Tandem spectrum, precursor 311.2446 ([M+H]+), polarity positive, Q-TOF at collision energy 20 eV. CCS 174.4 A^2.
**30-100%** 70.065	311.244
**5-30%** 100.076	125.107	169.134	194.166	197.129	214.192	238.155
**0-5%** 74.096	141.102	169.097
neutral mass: 310.2369
formula: C16H30N4O2
fragments: 238.155 C12H20N3O2+, 214.192 C11H24N3O+, 197.129 C10H17N2O2+, 194.166 C11H20N3+, 169.134 C9H17N2O+, 125.107 C7H13N2+, 100.076 C5H10NO+, 70.065 C4H8N+
smiles: CCN(CC)C(=O)N1CCCC(CNC(=O)C2CCCN2)C1
